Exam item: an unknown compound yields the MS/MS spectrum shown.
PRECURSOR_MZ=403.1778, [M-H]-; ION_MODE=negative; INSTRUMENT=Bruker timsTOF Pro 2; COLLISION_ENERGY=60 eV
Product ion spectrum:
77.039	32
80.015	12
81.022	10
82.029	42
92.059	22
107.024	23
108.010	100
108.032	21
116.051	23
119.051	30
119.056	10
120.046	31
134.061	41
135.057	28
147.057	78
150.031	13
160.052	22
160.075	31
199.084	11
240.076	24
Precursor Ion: C23H23N4O3-
Formula: C23H24N4O3
Smiles: CC(CNC(=O)c1ccccc1)c1noc(C2CCN(Cc3ccccc3)C2=O)n1
